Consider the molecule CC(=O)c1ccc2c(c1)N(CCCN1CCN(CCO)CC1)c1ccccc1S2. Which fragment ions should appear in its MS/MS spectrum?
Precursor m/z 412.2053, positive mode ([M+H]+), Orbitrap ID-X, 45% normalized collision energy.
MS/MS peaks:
(70.0650, 30)[C4H8N+]  (84.0807, 4)[C5H10N+]  (86.0963, 3)[C5H12N+]  (98.0838, 21)[C5H10N2+]  (98.0962, 5)[C6H12N+]
(100.0756, 31)[C5H10NO+]  (113.1073, 5)[C6H13N2+]  (128.0943, 4)[C6H12N2O+]  (141.1385, 3)[C8H17N2+]  (143.1178, 100)[C7H15N2O+]
(171.1492, 66)[C9H19N2O+]  (222.0915, 4)[C15H12NO+]  (239.0762, 5)[C15H13NS+]  (240.0841, 2)[C15H14NS+]  (254.0632, 13)[C15H12NOS+]
